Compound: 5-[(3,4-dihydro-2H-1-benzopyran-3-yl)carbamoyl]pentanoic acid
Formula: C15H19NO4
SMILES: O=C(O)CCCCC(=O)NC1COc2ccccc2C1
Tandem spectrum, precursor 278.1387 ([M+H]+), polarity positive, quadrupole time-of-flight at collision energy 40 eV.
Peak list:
77.039,51 C6H5+
79.055,57 C6H7+
82.065,25 C5H8N+
83.049,78 C5H7O+
100.076,43 C5H10NO+
101.060,31 C5H9O2+
103.055,63 C8H7+
105.070,764 C8H9+
107.049,92 C7H7O+
111.044,43 C6H7O2+
133.065,999 C9H9O+
150.092,64 C9H12NO+
232.134,109 C14H18NO2+
CCS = 165.7
